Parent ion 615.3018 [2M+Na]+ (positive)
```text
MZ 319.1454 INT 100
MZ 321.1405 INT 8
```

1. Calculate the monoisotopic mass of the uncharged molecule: 296.1558
2. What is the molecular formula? C15H24N2O2S
3. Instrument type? Bruker timsTOF Pro 2
4. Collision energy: 40 eV
5. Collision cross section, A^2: 244.8
